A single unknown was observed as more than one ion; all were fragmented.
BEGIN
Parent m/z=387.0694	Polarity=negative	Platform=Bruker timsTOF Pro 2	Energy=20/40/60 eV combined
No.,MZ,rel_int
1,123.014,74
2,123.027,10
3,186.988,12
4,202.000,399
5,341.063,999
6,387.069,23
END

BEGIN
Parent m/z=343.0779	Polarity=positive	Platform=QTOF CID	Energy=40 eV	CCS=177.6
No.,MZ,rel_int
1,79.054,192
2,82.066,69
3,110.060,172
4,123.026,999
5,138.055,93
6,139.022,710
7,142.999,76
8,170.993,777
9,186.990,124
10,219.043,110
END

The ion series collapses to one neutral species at 342.0712 from 387.0694 as [M+HCOO]-, 342.0706 from 343.0779 as [M+H]+.
State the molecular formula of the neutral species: C14H18N2O4S2
Major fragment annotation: from the [M+HCOO]- precursor, 341.063 C14H17N2O4S2-; 202.000 C7H8NO2S2-
What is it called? 8-hydroxy-2-[4-(methylsulfanyl)benzenesulfonyl]-2,6-diazaspiro[3.5]nonan-5-one
Structure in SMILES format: CSc1ccc(S(=O)(=O)N2CC3(CC(O)CNC3=O)C2)cc1
